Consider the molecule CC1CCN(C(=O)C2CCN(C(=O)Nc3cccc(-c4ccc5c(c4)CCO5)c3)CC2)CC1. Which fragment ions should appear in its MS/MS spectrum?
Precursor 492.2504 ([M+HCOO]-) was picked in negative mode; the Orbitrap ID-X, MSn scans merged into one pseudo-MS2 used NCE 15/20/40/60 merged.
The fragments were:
strong (>30%): 44.9977 236.0715 [C15H10NO2-] 446.2449 [C27H32N3O3-]
medium (5-30%): 41.9983 [CNO-] 110.0611 [C6H8NO-] 209.1658 [C12H21N2O-] 210.0920 [C14H12NO-]
weak (<5%): 92.0505 [C6H6N-]
